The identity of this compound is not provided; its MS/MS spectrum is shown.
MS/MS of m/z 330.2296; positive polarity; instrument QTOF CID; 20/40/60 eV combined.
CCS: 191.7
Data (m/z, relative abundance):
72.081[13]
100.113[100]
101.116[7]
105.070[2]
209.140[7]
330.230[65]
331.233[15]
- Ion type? [M+H]+
- Calculate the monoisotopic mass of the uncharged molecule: 329.2216
- Calculated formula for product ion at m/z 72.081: C4H10N+
- Suggest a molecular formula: C18H27N5O
- What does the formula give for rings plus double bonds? 8
- Candidate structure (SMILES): CCN(CC)CCn1cc(NC(=O)NCc2ccc(C)cc2)cn1
